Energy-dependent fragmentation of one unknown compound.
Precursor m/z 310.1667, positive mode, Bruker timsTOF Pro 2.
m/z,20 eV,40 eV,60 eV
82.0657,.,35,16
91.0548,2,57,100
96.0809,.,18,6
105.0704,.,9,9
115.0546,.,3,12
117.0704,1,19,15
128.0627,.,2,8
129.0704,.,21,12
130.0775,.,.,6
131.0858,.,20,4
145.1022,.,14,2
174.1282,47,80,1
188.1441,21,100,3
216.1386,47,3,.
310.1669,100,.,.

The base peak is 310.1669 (C17H20N5O+) when the collision energy is low and 91.0548 (C7H7+) when it is high.
Q: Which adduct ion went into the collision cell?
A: [M+H]+
Q: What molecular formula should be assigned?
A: C17H19N5O
Q: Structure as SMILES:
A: N#Cc1ncn(CC(=O)N2CCC(Cc3ccccc3)CC2)n1
